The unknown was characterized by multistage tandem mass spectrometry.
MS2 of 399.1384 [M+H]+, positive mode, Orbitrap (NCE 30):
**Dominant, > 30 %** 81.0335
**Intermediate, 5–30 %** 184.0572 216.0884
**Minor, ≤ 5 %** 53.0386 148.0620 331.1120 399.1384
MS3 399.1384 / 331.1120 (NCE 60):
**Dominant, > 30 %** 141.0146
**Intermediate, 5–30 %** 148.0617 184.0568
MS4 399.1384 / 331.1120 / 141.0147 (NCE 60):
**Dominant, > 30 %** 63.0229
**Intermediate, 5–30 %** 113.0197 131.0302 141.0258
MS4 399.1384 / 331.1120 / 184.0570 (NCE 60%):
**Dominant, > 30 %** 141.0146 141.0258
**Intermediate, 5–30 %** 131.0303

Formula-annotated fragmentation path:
C19H17F2N6O2+, minus C4H4O gives C15H13F2N6O+, minus C8H10N6 gives C7H3F2O+
C19H17F2N6O2+, minus C4H4O gives C15H13F2N6O+, minus C6H5N5 gives C9H8F2NO+
Question: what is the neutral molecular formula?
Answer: C19H16F2N6O2
Question: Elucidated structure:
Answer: O=C(NCCn1ncc2c(NCc3ccco3)ncnc21)c1ccc(F)cc1F
